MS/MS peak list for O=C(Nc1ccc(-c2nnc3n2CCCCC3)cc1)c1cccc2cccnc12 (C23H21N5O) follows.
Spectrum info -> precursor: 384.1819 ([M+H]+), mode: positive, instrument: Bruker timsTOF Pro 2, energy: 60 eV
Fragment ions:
over 30%	156.0453 [C10H6NO+]; 128.0500 [C9H6N+]
5 to 30%	175.0748
up to 5%	155.0609 [C10H7N2+]; 188.0830; 255.1242 [C14H15N4O+]; 228.1380; 120.0447 [C7H6NO+]; 213.0782 [C11H9N4O+]; 230.1297; 329.1267 [C19H15N5O+]; 101.0390; 200.0699 [C10H8N4O+]; 311.1166; 274.0969
